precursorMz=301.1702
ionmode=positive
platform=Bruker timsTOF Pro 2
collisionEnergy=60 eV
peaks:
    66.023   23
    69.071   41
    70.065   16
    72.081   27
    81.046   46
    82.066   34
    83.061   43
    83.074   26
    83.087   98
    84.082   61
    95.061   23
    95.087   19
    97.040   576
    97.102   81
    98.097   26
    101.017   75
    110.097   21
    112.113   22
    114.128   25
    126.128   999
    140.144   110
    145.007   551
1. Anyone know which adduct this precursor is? [M+H]+
2. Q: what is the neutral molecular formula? C13H24N4O2S
3. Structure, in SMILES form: CC1(C)CCCN(CCNS(=O)(=O)c2ccnn2C)C1
4. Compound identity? N-[2-(3,3-dimethylpiperidin-1-yl)ethyl]-1-methyl-1H-pyrazole-5-sulfonamide
